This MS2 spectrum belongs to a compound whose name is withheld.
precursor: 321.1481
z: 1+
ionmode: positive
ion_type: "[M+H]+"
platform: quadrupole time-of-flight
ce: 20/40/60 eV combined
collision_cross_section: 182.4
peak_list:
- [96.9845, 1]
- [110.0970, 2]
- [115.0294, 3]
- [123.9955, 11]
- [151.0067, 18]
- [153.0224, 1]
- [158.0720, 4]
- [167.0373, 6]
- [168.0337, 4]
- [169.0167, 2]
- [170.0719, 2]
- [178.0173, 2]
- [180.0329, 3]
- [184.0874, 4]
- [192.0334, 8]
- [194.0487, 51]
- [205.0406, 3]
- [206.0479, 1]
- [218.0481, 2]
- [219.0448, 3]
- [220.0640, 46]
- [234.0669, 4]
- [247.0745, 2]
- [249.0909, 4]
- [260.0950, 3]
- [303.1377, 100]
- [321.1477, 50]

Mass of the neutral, [M+H]+ basis: 321.1481 - 1.0073 = 320.1408 Da
Accurate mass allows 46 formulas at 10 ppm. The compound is C16H21ClN4O (+1.4 ppm, 8 rings plus double bonds).
Assign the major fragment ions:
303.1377 C16H20ClN4+, loss of water (H2O)
220.0640 C11H11ClN3+, loss of C5H11NO
194.0487 C9H9ClN3+, loss of C7H13NO
151.0067 C7H4ClN2+, loss of C9H18N2O
123.9955 C6H3ClN+, loss of C10H19N3O
Putative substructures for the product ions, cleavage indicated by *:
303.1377 *C(CN1CCN(c2nc(C)c(C#N)cc2Cl)CC1)C1CC1
220.0640 *CCN(CC*)c1nc(C)c(C#N)cc1Cl
151.0067 *c1nc(C)c(C#N)cc1Cl
123.9955 *c1cc(Cl)c(*)nc1C
All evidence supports C16H21ClN4O with the connectivity Cc1nc(N2CCN(CC(O)C3CC3)CC2)c(Cl)cc1C#N.
